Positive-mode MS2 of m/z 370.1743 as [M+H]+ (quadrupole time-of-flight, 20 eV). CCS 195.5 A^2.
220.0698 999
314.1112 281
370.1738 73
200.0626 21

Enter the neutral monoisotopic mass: 369.1664
Candidate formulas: C13H20FN9O3 (-0.8 ppm), C15H23F4N3O3 (-1.4 ppm), C18H22F3N3O2 (+1.7 ppm), C10H23F4N5O5 (+9.5 ppm), C19H28ClNO4 (-9.9 ppm); 68 CHNOPSFCl formulas within 10 ppm
Candidate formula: C18H22F3N3O2
Formula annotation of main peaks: 314.1112 C14H15F3N3O2+, 220.0698 C8H9F3N3O+
In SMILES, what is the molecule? CC(C)(C)c1ccc(OCCNC(=O)Cn2ccc(C(F)(F)F)n2)cc1
